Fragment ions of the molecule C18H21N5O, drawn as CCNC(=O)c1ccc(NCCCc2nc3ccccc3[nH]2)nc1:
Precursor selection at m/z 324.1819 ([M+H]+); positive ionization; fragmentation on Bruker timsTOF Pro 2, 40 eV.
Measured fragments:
131.061 6 C8H7N2+
157.076 2 C10H9N2+
159.092 100 C10H11N2+
279.125 10 C16H15N4O+
307.156 4 C18H19N4O+
Ion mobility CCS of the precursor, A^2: 183.3
